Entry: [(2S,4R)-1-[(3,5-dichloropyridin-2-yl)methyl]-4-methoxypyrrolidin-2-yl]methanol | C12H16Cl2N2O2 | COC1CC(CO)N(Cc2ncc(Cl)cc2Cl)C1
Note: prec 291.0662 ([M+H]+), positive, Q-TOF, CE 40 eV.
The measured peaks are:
M/Z: 159.972; 144.102; 123.995; 80.050; 86.061; 112.076; 147.972; 68.050; 173.988; 83.050; 259.042; 241.030; 82.066; 215.014; 73.053; 84.082; 94.065
Abundance: 100; 48; 16; 13; 9; 6; 5; 5; 3; 3; 3; 3; 3; 3; 2; 2; 2
CCS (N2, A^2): 161.8
